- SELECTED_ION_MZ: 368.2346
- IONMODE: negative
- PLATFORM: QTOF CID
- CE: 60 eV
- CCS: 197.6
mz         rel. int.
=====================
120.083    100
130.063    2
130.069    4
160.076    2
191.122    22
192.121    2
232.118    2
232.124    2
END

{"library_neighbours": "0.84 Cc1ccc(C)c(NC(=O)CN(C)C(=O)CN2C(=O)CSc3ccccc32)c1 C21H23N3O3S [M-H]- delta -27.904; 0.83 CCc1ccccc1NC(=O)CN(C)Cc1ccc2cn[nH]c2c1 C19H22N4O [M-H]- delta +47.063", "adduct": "[M-H]-", "neutral_mass": "369.2416", "candidate_formulas": "C22H31N3O2 (+0.7 ppm), C15H31N9S (-1.2 ppm), C17H34F3N3S (-1.8 ppm), C17H32ClN7 (+3.0 ppm); 30 CHNOPSFCl formulas within 10 ppm", "formula": "C22H31N3O2", "fragments": "191.122 C11H15N2O-, 130.069 C9H8N-, 120.083 C8H10N-", "rdbe": "9", "smiles": "Cc1ccc(C)c(NC(=O)CN(C)C(=O)NC23CC4CC(CC(C4)C2)C3)c1"}
